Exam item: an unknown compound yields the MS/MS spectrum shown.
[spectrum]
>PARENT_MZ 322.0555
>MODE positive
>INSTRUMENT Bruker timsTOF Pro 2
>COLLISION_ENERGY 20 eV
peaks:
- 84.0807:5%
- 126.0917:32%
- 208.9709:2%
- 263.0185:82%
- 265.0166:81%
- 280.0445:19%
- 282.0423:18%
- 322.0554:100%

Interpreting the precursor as [M+H]+ gives M = 322.0555 - 1.0073, i.e. 321.0482 Da.
Elemental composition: C14H16BrN3O, +1.7 ppm, RDBE 8.
Fragment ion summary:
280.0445 C12H15BrN3+, loss of ketene (C2H2O)
263.0185 C12H12BrN2+, loss of C2H5NO
126.0917 C7H12NO+, loss of C7H5BrN2
84.0807 C5H10N+, loss of C9H7BrN2O; tetrahydropyridinium (piperidine type)
These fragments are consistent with N-[1-(4-bromo-2-cyanophenyl)piperidin-3-yl]acetamide, C14H16BrN3O (CC(=O)NC1CCCN(c2ccc(Br)cc2C#N)C1).
